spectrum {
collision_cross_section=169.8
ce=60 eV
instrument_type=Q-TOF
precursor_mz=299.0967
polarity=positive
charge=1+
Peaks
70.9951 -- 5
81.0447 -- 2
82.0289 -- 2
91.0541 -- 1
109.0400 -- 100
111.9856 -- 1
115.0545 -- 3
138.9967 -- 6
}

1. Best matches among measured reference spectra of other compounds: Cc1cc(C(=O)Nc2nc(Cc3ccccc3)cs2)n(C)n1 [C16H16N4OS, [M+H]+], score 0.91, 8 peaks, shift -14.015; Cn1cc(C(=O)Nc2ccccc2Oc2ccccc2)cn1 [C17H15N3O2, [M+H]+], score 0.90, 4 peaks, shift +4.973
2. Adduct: [M+H]+
3. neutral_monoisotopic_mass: 298.0888
4. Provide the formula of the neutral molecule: C15H14N4OS
5. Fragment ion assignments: 138.9967 C5H3N2OS+, 109.0400 C5H5N2O+
6. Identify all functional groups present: amide; benzene ring; pyrazole; thiazole
7. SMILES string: c1cc(C(=O)Nc2nc(Cc3ccccc3)cs2)n(C)n1
